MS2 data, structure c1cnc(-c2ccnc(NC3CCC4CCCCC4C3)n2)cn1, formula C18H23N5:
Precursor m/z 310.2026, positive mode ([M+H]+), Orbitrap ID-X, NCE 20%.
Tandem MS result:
**>30%** 310.2030 [C18H24N5+]
**5-30%** 174.0776 [C8H8N5+]
**<5%** 81.0698 [C6H9+], 95.0855 [C7H11+]
